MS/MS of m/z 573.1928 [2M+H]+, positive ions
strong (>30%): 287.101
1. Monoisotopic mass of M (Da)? 286.0929
2. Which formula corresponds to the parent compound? C13H13F3N2O2
3. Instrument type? Bruker timsTOF Pro 2
4. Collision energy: 20 eV
5. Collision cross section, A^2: 212.6
